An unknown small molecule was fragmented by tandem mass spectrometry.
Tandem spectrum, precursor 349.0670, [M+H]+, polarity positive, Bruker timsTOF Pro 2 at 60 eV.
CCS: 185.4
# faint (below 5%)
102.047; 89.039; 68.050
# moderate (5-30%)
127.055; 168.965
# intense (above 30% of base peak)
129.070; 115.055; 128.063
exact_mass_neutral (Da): 348.0586
Peak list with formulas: 129.070 C10H9+; 128.063 C10H8+; 115.055 C9H7+
Deduce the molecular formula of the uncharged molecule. C15H17BrN4O
What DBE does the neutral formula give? 9
Please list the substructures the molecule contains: amide; benzene ring; aryl bromide
Connectivity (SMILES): Cc1c(C(=O)NC2CC(c3ccc(Br)cc3)C2)nnn1C
